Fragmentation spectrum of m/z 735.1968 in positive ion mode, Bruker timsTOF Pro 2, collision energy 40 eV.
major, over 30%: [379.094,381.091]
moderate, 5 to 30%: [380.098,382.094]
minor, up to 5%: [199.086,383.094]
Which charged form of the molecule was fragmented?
[2M+Na]+
MONOISOTOPIC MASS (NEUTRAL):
356.1040
Neutral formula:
C18H17ClN4O2
Putative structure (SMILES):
CC(=O)N(C)c1ccccc1NCc1nc(-c2cccc(Cl)c2)no1
